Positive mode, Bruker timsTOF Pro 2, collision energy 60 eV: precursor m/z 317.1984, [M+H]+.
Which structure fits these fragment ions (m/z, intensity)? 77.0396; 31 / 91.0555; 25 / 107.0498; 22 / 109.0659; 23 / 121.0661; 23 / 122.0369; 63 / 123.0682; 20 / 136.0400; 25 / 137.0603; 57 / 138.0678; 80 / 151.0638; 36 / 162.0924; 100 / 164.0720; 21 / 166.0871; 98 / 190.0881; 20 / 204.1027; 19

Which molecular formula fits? C17H24N4O2
Structure, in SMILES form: C(NC1CCN(c2cc(OC)cc(OC)c2)CC1)c1cc[nH]n1
